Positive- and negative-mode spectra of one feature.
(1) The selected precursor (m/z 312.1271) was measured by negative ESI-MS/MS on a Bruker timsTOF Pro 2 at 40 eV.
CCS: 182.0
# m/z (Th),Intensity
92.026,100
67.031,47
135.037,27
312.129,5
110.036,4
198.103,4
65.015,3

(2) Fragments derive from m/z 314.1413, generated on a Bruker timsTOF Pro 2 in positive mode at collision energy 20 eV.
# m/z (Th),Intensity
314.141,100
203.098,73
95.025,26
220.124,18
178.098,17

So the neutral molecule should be 313.1344 from 312.1271 as [M-H]-; 313.1340 from 314.1413 as [M+H]+.
1. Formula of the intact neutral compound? C16H16FN5O
2. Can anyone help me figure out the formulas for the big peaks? from the [M+H]+ precursor, 220.124 C12H15FN3+, 203.098 C12H12FN2+, 178.098 C9H12N3O+, 95.025 C4H3N2O+
3. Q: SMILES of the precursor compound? c1[nH]ncc1C(=O)NC1CCCN(c2ccc(C#N)cc2F)C1
4. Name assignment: N-[1-(4-cyano-2-fluorophenyl)piperidin-3-yl]-1H-pyrazole-4-carboxamide
